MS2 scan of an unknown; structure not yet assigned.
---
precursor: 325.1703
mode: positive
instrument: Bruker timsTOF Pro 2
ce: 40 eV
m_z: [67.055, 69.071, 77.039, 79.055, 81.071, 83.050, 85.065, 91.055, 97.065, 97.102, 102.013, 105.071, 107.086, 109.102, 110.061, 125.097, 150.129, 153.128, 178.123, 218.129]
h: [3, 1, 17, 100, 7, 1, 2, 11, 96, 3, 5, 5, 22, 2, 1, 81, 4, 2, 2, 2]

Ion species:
[M+H]+
MolecularFormula:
C15H24N4O2S
Functional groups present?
amide; tertiary amine
Suggested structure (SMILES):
C1C(OCC)C2(CCCC2)C1N(C)CC(=O)Nc1nncs1
